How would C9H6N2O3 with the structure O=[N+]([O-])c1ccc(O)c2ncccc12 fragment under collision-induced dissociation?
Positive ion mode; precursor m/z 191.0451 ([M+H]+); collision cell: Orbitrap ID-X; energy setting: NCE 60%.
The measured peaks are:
# high (over 30%)
117.0572 145.0522
# mid (5 to 30%)
90.0462 93.0571 127.0416 148.0393 177.0424
# low (up to 5%)
79.0415
